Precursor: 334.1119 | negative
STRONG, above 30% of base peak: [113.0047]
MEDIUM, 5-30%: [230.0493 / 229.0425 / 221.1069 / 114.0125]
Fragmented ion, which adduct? [M-H]-. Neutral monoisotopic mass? 335.1205. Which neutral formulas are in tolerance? C9H23ClFN5O3S (-0.7 ppm), C18H14FN5O (+2.8 ppm), C18H17N5S (-3.8 ppm), C11H24Cl2FN3O3 (+3.9 ppm); 30 CHNOPSFCl formulas within 5 ppm. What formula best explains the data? C18H17N5S. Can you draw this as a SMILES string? Cc1ccccc1CNc1ccc(-c2nn3c(C)nnc3s2)cc1. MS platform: Orbitrap ID-X. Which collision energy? 30% (normalized).
